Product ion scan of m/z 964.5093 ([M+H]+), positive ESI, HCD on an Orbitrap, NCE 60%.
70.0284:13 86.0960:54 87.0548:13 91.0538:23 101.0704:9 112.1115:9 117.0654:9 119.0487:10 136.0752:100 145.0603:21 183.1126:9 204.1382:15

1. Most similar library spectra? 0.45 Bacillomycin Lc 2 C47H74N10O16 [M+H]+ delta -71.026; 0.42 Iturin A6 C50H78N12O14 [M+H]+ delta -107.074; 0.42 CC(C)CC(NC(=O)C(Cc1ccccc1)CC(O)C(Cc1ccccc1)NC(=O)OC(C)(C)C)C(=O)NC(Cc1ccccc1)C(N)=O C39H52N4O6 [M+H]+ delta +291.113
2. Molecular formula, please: C43H69N11O14
3. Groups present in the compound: carboxylic acid; amide; phenol; alcohol; primary amine; benzene ring
4. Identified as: Carcinoembryonic Antigen CEA
5. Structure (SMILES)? CC(C)CC(NC(=O)C(CC(N)=O)NC(=O)C(CC(C)C)NC(=O)C(CC(N)=O)NC(=O)C(C)NC(=O)CNC(=O)C(CO)NC(=O)C(CC(C)C)NC(=O)C(N)Cc1ccc(O)cc1)C(=O)O
